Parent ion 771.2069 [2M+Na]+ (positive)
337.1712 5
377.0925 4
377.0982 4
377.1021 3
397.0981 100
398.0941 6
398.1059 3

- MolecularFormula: C19H16F2N2O4
- Which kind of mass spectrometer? Bruker timsTOF Pro 2
- CE: 40 eV
- CCS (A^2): 254.8
